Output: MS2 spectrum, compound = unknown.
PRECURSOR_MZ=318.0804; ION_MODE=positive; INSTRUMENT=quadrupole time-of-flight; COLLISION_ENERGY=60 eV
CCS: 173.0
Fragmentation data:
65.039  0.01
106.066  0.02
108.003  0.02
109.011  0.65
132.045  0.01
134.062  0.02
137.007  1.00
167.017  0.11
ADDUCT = [M+H]+
NEUTRAL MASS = 317.0722
PRECURSOR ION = C16H16NO4S+
FRAGMENTS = 167.017 C8H7O2S+; 137.007 C7H5OS+; 109.011 C6H5S+
FORMULA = C16H15NO4S
RDBE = 10
GROUPS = carboxylic acid, amide, benzene ring, thiophene
NAME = 2-(2-{4H,6H,7H-thieno[3,2-c]pyran-2-amido}phenyl)acetic acid
SMILES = O=C(O)Cc1ccccc1NC(=O)c1cc2c(s1)CCOC2
